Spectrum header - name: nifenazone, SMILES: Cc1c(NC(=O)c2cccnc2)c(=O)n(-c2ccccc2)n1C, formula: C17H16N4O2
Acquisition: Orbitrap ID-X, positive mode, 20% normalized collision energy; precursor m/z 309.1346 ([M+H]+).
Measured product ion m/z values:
pic 291.124 / 1.00 | pic 309.135 / 0.29 | pic 106.029 / 0.28
